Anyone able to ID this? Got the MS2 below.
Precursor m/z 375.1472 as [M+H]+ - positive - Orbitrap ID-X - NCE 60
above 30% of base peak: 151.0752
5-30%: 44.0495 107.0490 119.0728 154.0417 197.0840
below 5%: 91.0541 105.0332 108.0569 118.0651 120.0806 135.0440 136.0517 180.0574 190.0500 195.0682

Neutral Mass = 374.1397
Precursor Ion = C20H24ClN2O3+
Fragments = 197.0840 C10H14ClN2+; 154.0417 C8H9ClN+; 151.0752 C9H11O2+; 119.0728 C8H9N+; 44.0495 C2H6N+
Diagnostic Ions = 107.0490 = hydroxybenzyl; 91.0541 = benzyl/tropylium
Formula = C20H23ClN2O3
Rdbe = 10
Groups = amide, methoxy, aniline nitrogen, benzene ring, piperazine, aryl chloride
Smiles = COc1ccc(CC(=O)N2CCN(c3ccc(Cl)cc3)CC2)cc1OC
